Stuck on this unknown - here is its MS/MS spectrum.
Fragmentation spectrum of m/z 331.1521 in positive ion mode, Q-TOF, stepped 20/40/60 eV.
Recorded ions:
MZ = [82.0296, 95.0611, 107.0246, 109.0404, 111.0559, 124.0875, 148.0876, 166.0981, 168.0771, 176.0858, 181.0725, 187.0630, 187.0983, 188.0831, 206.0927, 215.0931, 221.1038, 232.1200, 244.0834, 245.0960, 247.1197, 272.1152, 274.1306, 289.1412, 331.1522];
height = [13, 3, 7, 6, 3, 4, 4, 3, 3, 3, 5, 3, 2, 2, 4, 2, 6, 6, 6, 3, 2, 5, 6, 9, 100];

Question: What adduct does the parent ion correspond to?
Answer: [M+H]+
Question: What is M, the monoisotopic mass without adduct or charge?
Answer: 330.1440
Question: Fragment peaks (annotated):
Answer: 109.0404 C5H5N2O+, 107.0246 C5H3N2O+, 82.0296 C4H4NO+
Question: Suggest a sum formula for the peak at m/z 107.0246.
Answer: C5H3N2O+
Question: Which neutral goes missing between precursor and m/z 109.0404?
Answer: C10H14N4O2
Question: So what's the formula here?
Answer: C15H18N6O3
Question: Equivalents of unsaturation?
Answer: 10
Question: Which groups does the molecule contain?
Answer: nitrile; piperidine; pyrimidine
Question: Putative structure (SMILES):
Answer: Cc1nc(C2CCCN(c3c(C#N)c(=O)n(C)c(=O)n3C)C2)no1
